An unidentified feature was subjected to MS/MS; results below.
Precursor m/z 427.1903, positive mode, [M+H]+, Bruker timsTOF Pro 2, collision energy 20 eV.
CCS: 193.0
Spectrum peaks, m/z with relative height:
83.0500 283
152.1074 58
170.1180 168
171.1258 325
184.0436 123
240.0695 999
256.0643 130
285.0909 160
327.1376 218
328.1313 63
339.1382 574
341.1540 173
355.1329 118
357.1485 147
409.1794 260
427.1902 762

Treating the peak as [M+H]+ leaves a neutral of 427.1903 - 1.0073 = 426.1830 Da.
Mass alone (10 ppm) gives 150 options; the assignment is C20H30N2O6S, error +1.3 ppm, RDBE 7.
Subformula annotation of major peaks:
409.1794 C20H29N2O5S+, loss of water (H2O)
339.1382 C16H23N2O4S+, loss of C4H8O2
240.0695 C11H14NO3S+, loss of C9H17NO3
171.1258 C9H17NO2+, loss of C11H14NO4S
83.0500 C5H7O+, loss of C15H24N2O5S
Likely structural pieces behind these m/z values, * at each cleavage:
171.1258 *N1CC(C)(C)OC2(CCOC2)C1
83.0500 *CC1(*)CCOC1
Formula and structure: C20H30N2O6S; CCC(=O)NCc1cc(S(=O)(=O)N2CC(C)(C)OC3(CCOC3)C2)ccc1OC
Stereo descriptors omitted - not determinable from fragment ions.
